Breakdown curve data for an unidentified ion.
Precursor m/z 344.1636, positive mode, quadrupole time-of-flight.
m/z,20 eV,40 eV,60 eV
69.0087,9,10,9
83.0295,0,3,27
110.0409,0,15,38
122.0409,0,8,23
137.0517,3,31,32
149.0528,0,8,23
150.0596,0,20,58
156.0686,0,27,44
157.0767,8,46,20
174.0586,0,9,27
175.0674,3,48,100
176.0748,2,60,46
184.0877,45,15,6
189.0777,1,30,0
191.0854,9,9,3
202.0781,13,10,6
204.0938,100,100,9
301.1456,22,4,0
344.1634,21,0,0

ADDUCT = [M+H]+
FRAGMENTS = 204.0938 C11H11FN3+, 202.0781 C11H9FN3+, 122.0409 C7H5FN+, 110.0409 C6H5FN+
FORMULA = C16H18FN7O
SMILES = CCCc1noc(CNc2ccc(F)c(-n3nnnc3C3CC3)c2)n1
